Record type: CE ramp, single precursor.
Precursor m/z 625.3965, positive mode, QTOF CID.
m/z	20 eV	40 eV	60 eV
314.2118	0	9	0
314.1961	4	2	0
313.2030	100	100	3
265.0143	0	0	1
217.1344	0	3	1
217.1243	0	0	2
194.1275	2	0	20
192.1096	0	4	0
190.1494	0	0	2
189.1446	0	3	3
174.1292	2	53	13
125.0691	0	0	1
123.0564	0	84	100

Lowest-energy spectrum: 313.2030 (C18H25N4O+) on top. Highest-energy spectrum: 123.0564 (C6H7N2O+) on top.
ADDUCT: [2M+H]+
FORMULA: C18H24N4O
SMILES: c1(C(=O)N2Cc3ccccc3N(C)CC2CC)cn(C)nc1C
NAME: 4-(1,3-dimethyl-1H-pyrazole-4-carbonyl)-3-ethyl-1-methyl-2,3,4,5-tetrahydro-1H-1,4-benzodiazepine
